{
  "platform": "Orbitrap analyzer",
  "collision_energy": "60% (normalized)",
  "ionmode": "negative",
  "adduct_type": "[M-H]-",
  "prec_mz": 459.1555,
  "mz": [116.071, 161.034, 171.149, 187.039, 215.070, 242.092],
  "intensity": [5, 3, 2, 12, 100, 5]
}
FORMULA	C26H24N2O6
CLASS	Organic acids and derivatives > Carboxylic acids and derivatives
SMILES	C1CCc2c(c(=O)oc3cc(OCC(=O)NC(Cc4c[nH]c5ccccc45)C(=O)O)ccc23)C1
